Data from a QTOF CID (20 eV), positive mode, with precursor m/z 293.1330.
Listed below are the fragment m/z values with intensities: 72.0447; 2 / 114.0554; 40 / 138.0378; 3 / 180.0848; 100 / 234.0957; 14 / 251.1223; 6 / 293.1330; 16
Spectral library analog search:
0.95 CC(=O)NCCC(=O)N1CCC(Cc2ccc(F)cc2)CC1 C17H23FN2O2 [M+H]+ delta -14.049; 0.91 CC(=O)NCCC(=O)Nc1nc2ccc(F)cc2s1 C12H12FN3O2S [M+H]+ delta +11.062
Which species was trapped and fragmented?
[M+H]+
Formula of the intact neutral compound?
C15H20N2O2S
Compound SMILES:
c1cccc2c1SC(C)CCN2C(=O)CCNC(C)=O
So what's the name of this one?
N-[3-(2-methyl-2,3,4,5-tetrahydro-1,5-benzothiazepin-5-yl)-3-oxopropyl]acetamide
